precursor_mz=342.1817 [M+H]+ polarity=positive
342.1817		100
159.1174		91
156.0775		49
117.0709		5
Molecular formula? C19H23N3O3
Major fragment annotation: 159.1174 C12H15+, 156.0775 C6H10N3O2+, 117.0709 C9H9+
Connectivity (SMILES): CC1(C)CCC(C(=O)N2CCC3(C2)NC(=O)NC3=O)c2ccccc21
Which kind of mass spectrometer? Bruker timsTOF Pro 2
Which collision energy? 20 eV
CCS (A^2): 181.8
